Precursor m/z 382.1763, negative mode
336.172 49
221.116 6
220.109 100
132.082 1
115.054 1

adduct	[M+HCOO]-
formula	C20H23N3O2
fragments	336.172 C20H22N3O2-, 220.109 C11H14N3O2-
smiles	C1CC1COc1cc(CNC(=O)NC2Cc3ccccc3C2)ccn1
instrument	Bruker timsTOF Pro 2
collision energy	20 eV
ccs	204.5
